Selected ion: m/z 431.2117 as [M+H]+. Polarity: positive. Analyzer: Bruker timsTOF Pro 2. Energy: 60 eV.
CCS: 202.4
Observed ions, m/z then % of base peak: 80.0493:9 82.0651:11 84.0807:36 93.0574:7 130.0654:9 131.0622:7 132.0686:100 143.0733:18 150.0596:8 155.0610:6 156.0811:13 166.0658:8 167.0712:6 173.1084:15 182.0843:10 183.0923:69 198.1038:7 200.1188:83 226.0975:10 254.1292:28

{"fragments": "254.1292 C15H16N3O+; 200.1188 C12H14N3+; 183.0923 C12H11N2+; 84.0807 C5H10N+; 82.0651 C5H8N+", "formula": "C22H30N4O3S", "rdbe": "10", "smiles": "c1(-n2nc3c(c2NC(=O)C2CCN(S(=O)(=O)CCCC)CC2)CCC3)ccccc1"}
